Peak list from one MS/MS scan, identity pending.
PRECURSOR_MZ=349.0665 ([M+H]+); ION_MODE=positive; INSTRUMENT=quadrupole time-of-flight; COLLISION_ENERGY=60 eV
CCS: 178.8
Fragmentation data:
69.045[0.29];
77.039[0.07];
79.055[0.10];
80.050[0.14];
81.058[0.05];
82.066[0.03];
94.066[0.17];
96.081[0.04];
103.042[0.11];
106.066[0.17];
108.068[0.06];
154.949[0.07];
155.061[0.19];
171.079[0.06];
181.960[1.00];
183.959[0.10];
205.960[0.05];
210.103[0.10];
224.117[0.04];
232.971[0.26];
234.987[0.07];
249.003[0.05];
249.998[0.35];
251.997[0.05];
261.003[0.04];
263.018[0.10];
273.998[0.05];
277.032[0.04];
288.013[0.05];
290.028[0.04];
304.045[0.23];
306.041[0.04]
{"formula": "C15H17BrN4O", "smiles": "CC(C)C(Nc1ccnc(-c2ccc(Br)cc2)n1)C(N)=O"}
